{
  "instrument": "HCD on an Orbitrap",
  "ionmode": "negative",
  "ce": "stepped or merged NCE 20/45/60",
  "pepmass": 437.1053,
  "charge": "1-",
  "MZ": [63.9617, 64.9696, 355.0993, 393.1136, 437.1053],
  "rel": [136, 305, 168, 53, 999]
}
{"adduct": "[M-H]-", "candidate_formulas": "C19H23ClN4O4S (-0.6 ppm), C15H22N2O13 (+0.9 ppm), C19H20ClF5N2O2 (-1.8 ppm); 145 CHNOPSFCl formulas within 5 ppm", "formula": "C19H23ClN4O4S", "fragments": "355.0993 C15H20ClN4O2S-; 64.9696 HO2S-", "smiles": "Cc1nn2c(c1-c1ccc(Cl)c(S(=O)(=O)NCCC(C)C)c1)NC(=O)CCC2=O"}
